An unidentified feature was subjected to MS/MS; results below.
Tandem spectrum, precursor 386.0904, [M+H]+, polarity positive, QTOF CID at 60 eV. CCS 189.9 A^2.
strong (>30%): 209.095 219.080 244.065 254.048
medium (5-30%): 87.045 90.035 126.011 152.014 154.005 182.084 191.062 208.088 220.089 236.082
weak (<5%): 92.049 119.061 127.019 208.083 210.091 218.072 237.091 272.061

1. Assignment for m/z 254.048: C14H9ClN3+
2. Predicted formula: C19H16ClN3O4
3. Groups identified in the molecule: carboxylic acid, amide, phenol, benzene ring, aryl chloride
4. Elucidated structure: O=C(O)CCCC(=O)Nc1cc(Cl)ccc1-c1nc2ccccc2nc1O
